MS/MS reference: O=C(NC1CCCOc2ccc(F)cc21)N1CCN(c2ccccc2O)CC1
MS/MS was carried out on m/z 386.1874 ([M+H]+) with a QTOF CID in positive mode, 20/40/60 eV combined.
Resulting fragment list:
strong (>30%): 179.1186
medium (5-30%): 136.0762 165.0716 109.0450
weak (<5%): 125.0401 118.0657 386.1887 91.0546
